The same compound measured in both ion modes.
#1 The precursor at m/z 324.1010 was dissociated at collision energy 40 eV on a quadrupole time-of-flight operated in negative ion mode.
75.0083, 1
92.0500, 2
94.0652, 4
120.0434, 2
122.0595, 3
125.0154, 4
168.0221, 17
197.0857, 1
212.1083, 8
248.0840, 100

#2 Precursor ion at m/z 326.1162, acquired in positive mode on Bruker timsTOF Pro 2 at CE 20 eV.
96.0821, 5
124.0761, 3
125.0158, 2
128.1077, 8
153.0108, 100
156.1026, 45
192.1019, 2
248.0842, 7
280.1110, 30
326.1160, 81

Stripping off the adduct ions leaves 325.1083 from 324.1010 as [M-H]-; 325.1089 from 326.1162 as [M+H]+.
Q: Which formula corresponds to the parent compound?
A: C16H20ClNO4
Q: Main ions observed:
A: from the [M+H]+ precursor, 280.1110 C15H19ClNO2+; 248.0842 C14H15ClNO+; 156.1026 C8H14NO2+; 153.0108 C8H6ClO+; 128.1077 C7H14NO+
Q: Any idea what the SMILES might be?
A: C(=O)(c1ccc(C)c(Cl)c1)N1CCC(COC)(C(=O)O)CC1
